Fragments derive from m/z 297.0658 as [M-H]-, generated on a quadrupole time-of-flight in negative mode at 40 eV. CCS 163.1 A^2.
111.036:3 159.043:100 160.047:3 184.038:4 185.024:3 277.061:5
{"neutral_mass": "298.0729", "formula": "C14H10F4N2O", "fragments": "277.061 C14H8F3N2O-; 184.038 C9H5F3N-; 159.043 C8H6F3-", "neutral_losses": "FH (hydrogen fluoride) to 277.061", "smiles": "O=C(Cc1cccc(C(F)(F)F)c1)Nc1ccncc1F"}
